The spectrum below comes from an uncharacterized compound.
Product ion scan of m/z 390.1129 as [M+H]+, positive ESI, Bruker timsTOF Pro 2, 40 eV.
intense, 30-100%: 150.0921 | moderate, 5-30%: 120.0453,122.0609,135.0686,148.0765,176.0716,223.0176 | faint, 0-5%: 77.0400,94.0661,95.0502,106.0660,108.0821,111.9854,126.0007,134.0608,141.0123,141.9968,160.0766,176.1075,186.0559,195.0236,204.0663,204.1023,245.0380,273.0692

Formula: C18H19N3O5S. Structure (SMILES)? CCOc1ccccc1N1CC(C(=O)NCc2nc(C(=O)O)cs2)CC1=O.
